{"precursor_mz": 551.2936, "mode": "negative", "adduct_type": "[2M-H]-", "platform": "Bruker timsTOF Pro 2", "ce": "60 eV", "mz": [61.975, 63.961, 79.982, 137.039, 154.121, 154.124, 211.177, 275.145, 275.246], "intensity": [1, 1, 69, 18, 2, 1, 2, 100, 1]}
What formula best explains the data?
C12H24N2O3S
Key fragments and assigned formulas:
137.039 C3H9N2O2S-, 79.982 H2NO2S-
Candidate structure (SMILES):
CCC1CCC(C(=O)NCC(C)S(N)(=O)=O)CC1
